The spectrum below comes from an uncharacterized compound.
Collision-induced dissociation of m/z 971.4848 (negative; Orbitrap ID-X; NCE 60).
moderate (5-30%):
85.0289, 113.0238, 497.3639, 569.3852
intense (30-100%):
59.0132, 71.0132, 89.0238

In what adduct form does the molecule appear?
[M+HCOO]-
From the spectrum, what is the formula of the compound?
C47H74O18
Predicted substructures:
carboxylic acid; ester; alcohol; glycoside
Please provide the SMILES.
CC1(C)CCC2(C(=O)O)CCC3(C)C(=CCC4C5(C)CCC(OC6OC(C(=O)OC7OC(CO)C(O)C(O)C7O)C(OC7OC(CO)C(O)C7O)C(O)C6O)C(C)(C)C5CCC43C)C2C1
Library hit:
Chikusetsusaponin-Ib
